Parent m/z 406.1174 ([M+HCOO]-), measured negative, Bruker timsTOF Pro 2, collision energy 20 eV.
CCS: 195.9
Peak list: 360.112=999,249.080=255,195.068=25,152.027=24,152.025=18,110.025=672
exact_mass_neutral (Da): 361.1193. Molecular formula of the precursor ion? C19H21ClN3O5-. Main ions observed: 360.112 C18H19ClN3O3-, 249.080 C13H14ClN2O-, 110.025 C5H4NO2-. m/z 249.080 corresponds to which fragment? C13H14ClN2O-. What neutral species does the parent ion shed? CH2O2 (formic acid from the adduct) to 360.112. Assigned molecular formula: C18H20ClN3O3. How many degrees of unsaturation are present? 10. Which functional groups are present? amide; aniline nitrogen; benzene ring; piperazine; furan; aryl chloride. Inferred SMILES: O=C(NCCC(=O)N1CCN(c2ccc(Cl)cc2)CC1)c1ccoc1.
